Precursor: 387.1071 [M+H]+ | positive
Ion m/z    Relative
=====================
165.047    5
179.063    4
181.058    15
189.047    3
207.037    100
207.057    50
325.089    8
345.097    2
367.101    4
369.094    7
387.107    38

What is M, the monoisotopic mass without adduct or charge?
386.0991
Suggest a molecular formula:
C19H13F3N4O2
What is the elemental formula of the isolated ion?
C19H14F3N4O2+
Which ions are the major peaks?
369.094 C19H12F3N4O+, 367.101 C19H13F2N4O2+, 325.089 C17H11F2N4O+, 207.057 C10H8FN2O2+
What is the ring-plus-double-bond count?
14
Elucidated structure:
O=C1CCc2cc(NC(=O)c3ccn(-c4ccc(F)cc4F)n3)c(F)cc2N1
Instrument:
Bruker timsTOF Pro 2
CE:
40 eV
CCS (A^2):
199.6
